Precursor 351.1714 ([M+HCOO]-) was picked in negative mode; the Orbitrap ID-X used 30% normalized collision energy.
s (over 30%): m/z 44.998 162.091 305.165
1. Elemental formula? C20H22N2O
2. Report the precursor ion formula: C21H23N2O3-
3. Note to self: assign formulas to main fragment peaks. 305.165 C20H21N2O-
4. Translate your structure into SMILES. Cc1cc2cc(CNC(=O)CCCc3ccccc3)ccc2[nH]1
